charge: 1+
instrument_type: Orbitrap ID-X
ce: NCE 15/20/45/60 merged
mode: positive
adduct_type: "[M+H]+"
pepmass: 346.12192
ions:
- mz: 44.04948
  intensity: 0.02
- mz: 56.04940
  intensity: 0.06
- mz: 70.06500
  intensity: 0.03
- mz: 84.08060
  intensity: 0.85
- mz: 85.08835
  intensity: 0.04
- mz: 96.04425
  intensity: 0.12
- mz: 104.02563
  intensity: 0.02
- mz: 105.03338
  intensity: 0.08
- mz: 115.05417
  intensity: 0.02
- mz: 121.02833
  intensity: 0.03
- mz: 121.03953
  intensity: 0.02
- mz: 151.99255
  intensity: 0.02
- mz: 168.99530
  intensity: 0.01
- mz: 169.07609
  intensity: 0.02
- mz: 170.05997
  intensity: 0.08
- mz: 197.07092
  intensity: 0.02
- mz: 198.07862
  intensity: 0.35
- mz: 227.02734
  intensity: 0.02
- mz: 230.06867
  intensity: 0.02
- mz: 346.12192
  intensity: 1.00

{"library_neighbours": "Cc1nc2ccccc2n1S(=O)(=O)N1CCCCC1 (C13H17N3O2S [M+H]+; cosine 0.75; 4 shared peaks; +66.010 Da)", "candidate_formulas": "C17H19N3O3S (-0.2 ppm), C11H18F3N3O6 (-0.4 ppm), C13H22ClF2NO5 (-2.4 ppm), C11H20N7O2PS (+2.8 ppm), C10H16FN9O2S (+4.3 ppm); 38 CHNOPSFCl formulas within 5 ppm", "formula": "C17H19N3O3S", "precursor_ion": "C17H20N3O3S+", "smiles": "O=C(Nc1cccnc1)c1cccc(S(=O)(=O)N2CCCCC2)c1"}
